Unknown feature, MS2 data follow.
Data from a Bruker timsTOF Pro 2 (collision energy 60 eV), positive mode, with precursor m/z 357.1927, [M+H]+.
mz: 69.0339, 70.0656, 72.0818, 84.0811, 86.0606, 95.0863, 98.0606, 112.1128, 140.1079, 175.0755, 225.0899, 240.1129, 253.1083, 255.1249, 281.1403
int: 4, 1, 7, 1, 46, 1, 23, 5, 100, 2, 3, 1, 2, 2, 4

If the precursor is [M+H]+, then M = 357.1927 - 1.0073 = 356.1854 Da.
Against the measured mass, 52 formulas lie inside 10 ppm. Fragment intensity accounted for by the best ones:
C19H24N4O3 +1.6 ppm, 100%
C13H25N8O2P +4.5 ppm, 100%
C12H21FN10O2 +6.0 ppm, 100%
Equal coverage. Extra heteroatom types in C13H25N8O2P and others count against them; C19H24N4O3 stands (+1.6 ppm, RDBE 10).
Can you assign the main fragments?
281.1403 C16H17N4O+, loss of C3H8O2
140.1079 C8H14NO+, loss of C11H11N3O2
112.1128 C7H14N+, loss of C12H11N3O3
98.0606 C5H8NO+, loss of C14H17N3O2
86.0606 C4H8NO+, loss of C15H17N3O2
72.0818 C4H10N+, loss of C15H15N3O3; valine immonium
69.0339 C4H5O+, loss of C15H20N4O2
Fragments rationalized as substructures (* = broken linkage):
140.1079 *C(C(C)C)N1CCCC1=O
86.0606 *N1CCCC1=O
69.0339 *CCCC(*)=O
The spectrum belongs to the C19H24N4O3 compound c1cccc(-c2cc(NC(=O)C(C(C)C)N3CCCC3=O)n[nH]2)c1OC.
